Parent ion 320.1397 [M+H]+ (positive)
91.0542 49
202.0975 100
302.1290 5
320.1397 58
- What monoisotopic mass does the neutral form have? 319.1321
- So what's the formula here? C19H17N3O2
- Do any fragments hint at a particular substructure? 91.0542 = benzyl/tropylium
- Functional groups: amide, benzene ring, pyrimidine
- Suggested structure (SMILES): O=C(Cc1ccccc1)Nc1cc(OCc2ccccc2)ncn1
- Instrument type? Orbitrap ID-X
- Energy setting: NCE 20%
